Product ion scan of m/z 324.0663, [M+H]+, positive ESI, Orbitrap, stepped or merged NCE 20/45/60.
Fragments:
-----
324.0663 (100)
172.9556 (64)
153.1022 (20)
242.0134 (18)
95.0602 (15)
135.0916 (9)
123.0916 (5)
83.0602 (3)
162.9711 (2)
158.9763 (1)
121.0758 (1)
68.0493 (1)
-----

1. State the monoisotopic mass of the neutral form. 323.0592
2. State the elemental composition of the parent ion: C15H16Cl2N3O+
3. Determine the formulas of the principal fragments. 242.0134 C11H10Cl2NO+; 172.9556 C7H3Cl2O+; 95.0602 C5H7N2+
4. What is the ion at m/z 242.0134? C11H10Cl2NO+
5. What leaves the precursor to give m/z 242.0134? C4H6N2
6. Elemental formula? C15H15Cl2N3O
7. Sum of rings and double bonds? 9
8. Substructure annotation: amide, benzene ring, pyrazole, aryl chloride
9. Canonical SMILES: Cc1cnn(CC2CN(C(=O)c3cc(Cl)cc(Cl)c3)C2)c1
